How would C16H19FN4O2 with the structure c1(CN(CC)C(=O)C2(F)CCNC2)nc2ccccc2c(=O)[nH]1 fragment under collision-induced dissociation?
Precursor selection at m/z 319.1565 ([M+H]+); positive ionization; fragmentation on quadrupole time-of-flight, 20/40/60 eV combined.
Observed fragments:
88.057 / 4 "C4H7FN+"
96.045 / 32
124.077 / 8
129.046 / 8 "C5H6FN2O+"
130.032 / 9
132.045 / 9
146.026 / 4
147.056 / 66
153.103 / 5
159.056 / 5
173.109 / 8 "C8H14FN2O+"
204.114 / 58
214.098 / 3
270.125 / 24 "C15H16N3O2+"
282.125 / 9 "C16H16N3O2+"
290.130 / 4 "C15H17FN3O2+"
299.152 / 25 "C16H19N4O2+"
301.147 / 5 "C16H18FN4O+"
302.133 / 13 "C16H17FN3O2+"
319.157 / 100 "C16H20FN4O2+"
CCS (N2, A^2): 169.3
